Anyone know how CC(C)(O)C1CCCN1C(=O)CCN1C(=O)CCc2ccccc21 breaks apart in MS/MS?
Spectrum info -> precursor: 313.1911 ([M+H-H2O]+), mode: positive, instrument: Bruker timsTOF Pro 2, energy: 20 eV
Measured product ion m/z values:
112.112 8 C7H14N+
160.077 3 C10H10NO+
166.123 100 C10H16NO+
202.087 12 C12H12NO2+
313.191 28 C19H25N2O2+
